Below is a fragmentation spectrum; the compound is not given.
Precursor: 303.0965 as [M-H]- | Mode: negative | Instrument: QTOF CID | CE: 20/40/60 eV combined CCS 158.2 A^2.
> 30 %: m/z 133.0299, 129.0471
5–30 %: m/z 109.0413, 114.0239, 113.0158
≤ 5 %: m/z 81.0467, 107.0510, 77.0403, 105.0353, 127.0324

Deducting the [M-H]- adduct from the precursor gives 303.0965 + 1.0073 = 304.1038 Da.
Accurate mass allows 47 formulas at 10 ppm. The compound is C13H15F3N2O3 (+1.0 ppm, 6 rings plus double bonds).
Main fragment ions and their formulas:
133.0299 C8H5O2-, loss of C5H9F3N2O
129.0471 C5H6FN2O-, loss of C8H8F2O2
Possible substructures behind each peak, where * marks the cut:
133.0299 *C(=O)Cc1ccccc1O
Candidate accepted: CN(CC(F)(F)F)C(=O)CNC(=O)Cc1ccccc1O, C13H15F3N2O3.
